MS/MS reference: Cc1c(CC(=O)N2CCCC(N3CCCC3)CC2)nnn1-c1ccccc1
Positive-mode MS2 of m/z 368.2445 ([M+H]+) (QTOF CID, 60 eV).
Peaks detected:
77.0390	12	C6H5+
79.0545	6	C6H7+
81.0698	5	C6H9+
94.0651	4	C6H8N+
96.0811	18	C6H10N+
98.0965	22	C6H12N+
103.0543	7
104.0499	5	C7H6N+
115.0549	7
117.0706	6
118.0654	19	C8H8N+
124.1128	11	C8H14N+
127.0546	6
128.0503	14
143.0738	27
144.0814	100
146.0969	4
167.1180	11	C9H15N2O+
172.0764	6
200.0824	51	C11H10N3O+
